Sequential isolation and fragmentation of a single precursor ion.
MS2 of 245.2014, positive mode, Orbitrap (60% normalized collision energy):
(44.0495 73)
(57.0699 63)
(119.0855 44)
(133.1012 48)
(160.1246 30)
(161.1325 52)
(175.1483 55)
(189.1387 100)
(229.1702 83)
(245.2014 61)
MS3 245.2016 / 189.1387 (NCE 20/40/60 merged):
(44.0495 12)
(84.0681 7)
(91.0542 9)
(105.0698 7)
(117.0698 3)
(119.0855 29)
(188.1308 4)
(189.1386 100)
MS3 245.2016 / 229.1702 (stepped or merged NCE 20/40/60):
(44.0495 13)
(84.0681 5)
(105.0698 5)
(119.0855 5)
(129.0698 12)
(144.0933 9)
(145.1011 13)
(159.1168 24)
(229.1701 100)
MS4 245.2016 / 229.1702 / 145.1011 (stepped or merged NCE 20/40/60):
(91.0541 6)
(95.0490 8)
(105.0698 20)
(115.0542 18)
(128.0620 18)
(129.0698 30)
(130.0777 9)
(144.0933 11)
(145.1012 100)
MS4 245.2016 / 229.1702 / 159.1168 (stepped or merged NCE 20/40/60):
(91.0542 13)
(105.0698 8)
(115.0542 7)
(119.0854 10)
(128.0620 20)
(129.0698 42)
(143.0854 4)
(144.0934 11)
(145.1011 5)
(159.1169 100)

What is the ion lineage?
C16H25N2+, minus C4H8 gives C12H17N2+
C16H25N2+, minus CH4 gives C15H21N2+, minus C4H8N2 gives C11H13+
C16H25N2+, minus CH4 gives C15H21N2+, minus C3H6N2 gives C12H15+
Question: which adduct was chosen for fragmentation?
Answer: [M+H]+
Question: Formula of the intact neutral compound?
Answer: C16H24N2
Question: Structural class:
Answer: Phenylpropanes
Question: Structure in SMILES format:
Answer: Cc1cc(C(C)(C)C)cc(C)c1CC1=NCCN1
Question: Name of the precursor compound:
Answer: xylometazoline
